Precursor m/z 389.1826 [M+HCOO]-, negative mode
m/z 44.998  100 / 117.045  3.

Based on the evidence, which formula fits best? C18H24N4O3
Annotated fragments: 117.045 C7H5N2-, 44.998 CHO2-
Deduced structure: CC(C)(C)OC(=O)NCC(=O)N1CCC(n2cnc3ccccc32)C1
Instrument: Orbitrap ID-X
Energy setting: NCE 60
